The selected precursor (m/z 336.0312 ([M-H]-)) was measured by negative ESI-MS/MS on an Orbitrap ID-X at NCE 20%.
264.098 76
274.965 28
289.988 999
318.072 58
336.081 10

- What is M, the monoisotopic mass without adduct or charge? 337.0385
- Formula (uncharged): C15H13Cl2N3O2
